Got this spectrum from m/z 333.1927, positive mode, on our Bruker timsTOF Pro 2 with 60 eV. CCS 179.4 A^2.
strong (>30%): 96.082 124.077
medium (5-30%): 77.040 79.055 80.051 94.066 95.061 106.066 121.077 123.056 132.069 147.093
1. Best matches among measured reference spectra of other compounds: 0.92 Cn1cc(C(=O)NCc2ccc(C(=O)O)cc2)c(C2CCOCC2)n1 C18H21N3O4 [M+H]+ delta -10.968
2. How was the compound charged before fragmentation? [M+H]+
3. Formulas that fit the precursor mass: C12H27F3N4OS (-1.0 ppm), C17H24N4O3 (+1.8 ppm), C15H26F2N4S (+2.4 ppm), C15H21FN8 (-5.7 ppm); 26 CHNOPSFCl formulas within 10 ppm
4. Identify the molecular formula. C17H24N4O3
5. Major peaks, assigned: 147.093 C9H11N2+; 132.069 C8H8N2+; 124.077 C7H10NO+; 123.056 C6H7N2O+; 121.077 C7H9N2+; 106.066 C7H8N+; 96.082 C6H10N+; 95.061 C5H7N2+
6. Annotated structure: C1C(=O)N(C2CC2)CC1NC(=O)c1cn(C)nc1C1CCOCC1
7. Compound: N-(1-cyclopropyl-5-oxopyrrolidin-3-yl)-1-methyl-3-(oxan-4-yl)-1H-pyrazole-4-carboxamide
